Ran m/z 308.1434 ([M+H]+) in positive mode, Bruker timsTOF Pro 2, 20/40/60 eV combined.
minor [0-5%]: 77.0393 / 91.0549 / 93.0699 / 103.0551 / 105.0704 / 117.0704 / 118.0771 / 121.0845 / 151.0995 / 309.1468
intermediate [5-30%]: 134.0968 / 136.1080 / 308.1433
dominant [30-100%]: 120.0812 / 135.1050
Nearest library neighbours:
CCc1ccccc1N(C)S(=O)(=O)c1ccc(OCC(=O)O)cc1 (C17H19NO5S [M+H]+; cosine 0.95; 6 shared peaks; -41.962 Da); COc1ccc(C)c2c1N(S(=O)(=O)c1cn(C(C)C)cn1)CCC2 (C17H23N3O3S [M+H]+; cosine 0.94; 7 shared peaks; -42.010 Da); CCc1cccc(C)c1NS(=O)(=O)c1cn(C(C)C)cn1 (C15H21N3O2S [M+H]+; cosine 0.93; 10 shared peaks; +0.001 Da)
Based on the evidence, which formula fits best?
C15H21N3O2S
What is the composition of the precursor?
C15H22N3O2S+
SMILES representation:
CCn1cc(S(=O)(=O)N(C)c2cc(C)ccc2C)nc1C
Substance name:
N-(2,5-dimethylphenyl)-1-ethyl-N,2-dimethyl-1H-imidazole-4-sulfonamide
